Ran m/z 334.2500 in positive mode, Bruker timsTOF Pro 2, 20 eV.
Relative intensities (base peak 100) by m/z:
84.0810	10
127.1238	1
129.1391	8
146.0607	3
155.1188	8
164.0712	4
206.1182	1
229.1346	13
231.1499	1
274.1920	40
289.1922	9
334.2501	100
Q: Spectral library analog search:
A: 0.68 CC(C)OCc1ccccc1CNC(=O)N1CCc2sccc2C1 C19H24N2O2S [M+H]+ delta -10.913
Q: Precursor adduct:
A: [M+H]+
Q: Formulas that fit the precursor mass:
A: C17H36NO3P (-1.7 ppm), C19H31N3O2 (+3.3 ppm), C16H35N3O2S (-6.8 ppm), C24H31N (-8.8 ppm); 10 CHNOPSFCl formulas within 10 ppm
Q: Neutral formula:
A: C19H31N3O2
Q: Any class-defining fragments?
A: 84.0810 = tetrahydropyridinium (piperidine type)
Q: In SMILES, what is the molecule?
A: CC(C)OCc1ccccc1CNC(=O)N1CCCC(N(C)C)C1
Q: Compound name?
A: 3-(dimethylamino)-N-({2-[(propan-2-yloxy)methyl]phenyl}methyl)piperidine-1-carboxamide
